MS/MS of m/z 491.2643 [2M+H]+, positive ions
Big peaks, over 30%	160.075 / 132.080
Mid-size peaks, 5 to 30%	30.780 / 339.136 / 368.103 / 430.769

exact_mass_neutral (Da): 245.1277
Write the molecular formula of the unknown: C12H15N5O
Please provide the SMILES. CC(C(=O)Nc1cccc(CN)c1)n1cncn1
Which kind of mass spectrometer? Bruker timsTOF Pro 2
CE: 60 eV
CCS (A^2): 214.2
